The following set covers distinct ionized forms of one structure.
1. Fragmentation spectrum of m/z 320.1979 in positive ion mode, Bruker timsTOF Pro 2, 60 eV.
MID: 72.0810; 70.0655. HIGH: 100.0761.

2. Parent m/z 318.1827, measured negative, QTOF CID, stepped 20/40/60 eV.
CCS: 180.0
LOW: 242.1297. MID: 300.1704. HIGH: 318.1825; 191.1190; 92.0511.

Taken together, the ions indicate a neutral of 319.1906 from 320.1979 as [M+H]+, 319.1900 from 318.1827 as [M-H]-.
FORMULA	C17H25N3O3
FRAGMENTS	from the [M+H]+ precursor, 100.0761 C5H10NO+; 72.0810 C4H10N+; 70.0655 C4H8N+
SMILES	CC(C)CNC(=O)c1ccccc1NC(=O)CN1CCOCC1
